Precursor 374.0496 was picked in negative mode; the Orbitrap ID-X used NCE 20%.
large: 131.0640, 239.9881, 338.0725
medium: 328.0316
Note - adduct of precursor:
[M+Cl]-
Molecular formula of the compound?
C15H18ClN3O2S
MS2 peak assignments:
338.0725 C15H17ClN3O2S-
Functional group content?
amide, lactam, thioether, benzene ring, aryl chloride
Structure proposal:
CCN=C1SC(C(=O)Nc2ccc(Cl)cc2)CC(=O)N1CC
